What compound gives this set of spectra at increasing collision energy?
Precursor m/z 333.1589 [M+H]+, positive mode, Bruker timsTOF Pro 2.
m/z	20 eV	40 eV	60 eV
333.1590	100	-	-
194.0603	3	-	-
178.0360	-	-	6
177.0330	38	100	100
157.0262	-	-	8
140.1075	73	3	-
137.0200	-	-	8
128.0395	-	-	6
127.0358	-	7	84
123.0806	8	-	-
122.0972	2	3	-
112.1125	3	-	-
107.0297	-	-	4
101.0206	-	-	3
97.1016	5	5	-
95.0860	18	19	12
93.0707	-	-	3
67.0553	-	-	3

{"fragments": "140.1075 C8H14NO+; 127.0358 C7H5F2+; 95.0860 C7H11+", "formula": "C16H20F4N2O", "smiles": "NC(=O)C1CCC(CNCc2ccc(F)c(C(F)(F)F)c2)CC1"}
